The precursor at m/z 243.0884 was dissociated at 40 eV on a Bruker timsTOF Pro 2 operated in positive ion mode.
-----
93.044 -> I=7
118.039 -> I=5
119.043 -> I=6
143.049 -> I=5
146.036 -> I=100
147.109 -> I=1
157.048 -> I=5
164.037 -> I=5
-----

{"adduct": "[M+H-CH3OH]+", "formula": "C13H14N4O3", "fragments": "146.036 C7H4N3O+; 118.039 C6H4N3+", "groups": "ester; amide; methoxy; pyrazole; pyrimidine", "smiles": "COC(=O)C1(CNC(=O)c2cc3ncccn3n2)CC1"}
